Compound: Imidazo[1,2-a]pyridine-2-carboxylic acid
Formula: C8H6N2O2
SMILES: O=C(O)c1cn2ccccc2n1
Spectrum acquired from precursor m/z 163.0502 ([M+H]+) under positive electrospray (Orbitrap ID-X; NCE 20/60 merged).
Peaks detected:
> 30 %: 90.034 163.050 [C8H7N2O2+]
5–30 %: 63.023 65.038 117.045 [C7H5N2+] 135.055 [C7H7N2O+]
≤ 5 %: 81.033
